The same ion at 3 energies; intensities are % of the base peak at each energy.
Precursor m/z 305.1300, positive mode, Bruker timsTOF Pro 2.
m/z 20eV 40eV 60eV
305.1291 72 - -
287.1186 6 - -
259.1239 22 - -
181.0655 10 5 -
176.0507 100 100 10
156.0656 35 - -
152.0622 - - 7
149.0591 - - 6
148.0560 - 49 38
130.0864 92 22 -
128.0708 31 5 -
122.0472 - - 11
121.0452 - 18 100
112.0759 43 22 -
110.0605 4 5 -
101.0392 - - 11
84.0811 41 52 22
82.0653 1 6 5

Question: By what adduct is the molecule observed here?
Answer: [M+H]+
Question: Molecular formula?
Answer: C16H17FN2O3
Question: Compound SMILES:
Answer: c1cc(F)c2[nH]c(C(=O)N3CCC(C)(C(=O)O)C3)cc2c1C
